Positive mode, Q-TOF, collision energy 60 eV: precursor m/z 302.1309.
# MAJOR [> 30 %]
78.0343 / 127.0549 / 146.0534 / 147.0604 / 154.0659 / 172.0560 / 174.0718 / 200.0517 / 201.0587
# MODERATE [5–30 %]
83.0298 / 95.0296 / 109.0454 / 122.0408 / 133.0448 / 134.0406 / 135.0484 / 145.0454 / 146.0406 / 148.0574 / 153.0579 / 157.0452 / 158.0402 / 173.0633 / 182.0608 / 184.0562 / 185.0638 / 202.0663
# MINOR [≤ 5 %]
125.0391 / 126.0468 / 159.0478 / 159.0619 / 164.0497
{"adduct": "[M+H]+", "formula": "C16H16FN3O2", "smiles": "O=C(NCc1cccnc1Oc1cccc(F)c1)N1CCC1"}
